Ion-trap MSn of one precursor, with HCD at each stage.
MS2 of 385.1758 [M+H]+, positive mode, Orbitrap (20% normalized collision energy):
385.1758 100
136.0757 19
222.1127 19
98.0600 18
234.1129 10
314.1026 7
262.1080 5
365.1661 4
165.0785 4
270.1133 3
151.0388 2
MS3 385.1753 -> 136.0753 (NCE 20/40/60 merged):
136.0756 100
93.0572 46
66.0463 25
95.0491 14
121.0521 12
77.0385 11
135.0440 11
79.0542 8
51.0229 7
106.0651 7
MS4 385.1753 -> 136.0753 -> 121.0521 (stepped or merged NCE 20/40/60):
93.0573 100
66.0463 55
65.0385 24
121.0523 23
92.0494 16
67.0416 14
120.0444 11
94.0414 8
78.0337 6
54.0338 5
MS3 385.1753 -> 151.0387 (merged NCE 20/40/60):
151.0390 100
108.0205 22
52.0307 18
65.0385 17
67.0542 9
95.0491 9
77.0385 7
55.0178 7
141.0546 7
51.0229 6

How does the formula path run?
C21H25N2O5+ -(C13H15NO4)-> C8H10NO+ -(CH3)-> C7H7NO+
C21H25N2O5+ -(C13H18N2O2)-> C8H7O3+
1. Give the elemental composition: C21H24N2O5
2. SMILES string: N(C(=O)COc1ccc(C(=O)N2CCCC2)cc1OC)c1ccc(OC)cc1
